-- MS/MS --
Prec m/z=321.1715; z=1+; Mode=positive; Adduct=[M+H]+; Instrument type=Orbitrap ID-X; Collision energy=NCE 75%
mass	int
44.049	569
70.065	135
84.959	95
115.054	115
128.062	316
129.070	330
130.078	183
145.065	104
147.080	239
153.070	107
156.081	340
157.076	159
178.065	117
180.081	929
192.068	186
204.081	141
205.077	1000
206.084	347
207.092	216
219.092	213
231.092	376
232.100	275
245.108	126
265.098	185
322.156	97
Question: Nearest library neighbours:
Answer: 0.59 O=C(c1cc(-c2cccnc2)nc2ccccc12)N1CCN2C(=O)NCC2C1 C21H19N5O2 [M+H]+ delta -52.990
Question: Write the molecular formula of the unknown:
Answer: C19H20N4O
Question: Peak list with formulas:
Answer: 232.100 C16H12N2+, 231.092 C16H11N2+, 207.092 C14H11N2+, 206.084 C14H10N2+, 205.077 C14H9N2+, 129.070 C10H9+, 128.062 C10H8+, 44.049 C2H6N+
Question: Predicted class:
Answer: Piperidines / Phenylpiperidines
Question: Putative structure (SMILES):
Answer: c1cc(-n2cc3cccc(C(N)=O)c3n2)ccc1C1CCCNC1
Question: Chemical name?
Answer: Niraparib
